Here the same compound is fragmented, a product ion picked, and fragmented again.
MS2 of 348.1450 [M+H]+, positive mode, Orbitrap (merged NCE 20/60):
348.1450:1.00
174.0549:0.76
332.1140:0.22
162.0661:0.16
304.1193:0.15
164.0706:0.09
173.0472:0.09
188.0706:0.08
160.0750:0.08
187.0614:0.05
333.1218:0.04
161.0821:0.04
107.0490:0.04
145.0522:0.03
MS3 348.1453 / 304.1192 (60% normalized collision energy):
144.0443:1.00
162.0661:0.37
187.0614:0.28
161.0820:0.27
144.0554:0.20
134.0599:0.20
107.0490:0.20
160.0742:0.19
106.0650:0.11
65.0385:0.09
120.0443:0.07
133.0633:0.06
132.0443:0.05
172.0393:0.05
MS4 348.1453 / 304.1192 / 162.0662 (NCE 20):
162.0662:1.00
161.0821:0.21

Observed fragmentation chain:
C19H18N5O2+, minus C2H4O gives C17H14N5O+
Give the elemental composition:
C19H17N5O2
Structure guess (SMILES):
CC1(C)C(=O)Nc2ccc(C(=O)Nc3ccc(-n4cnnc4)cc3)cc21
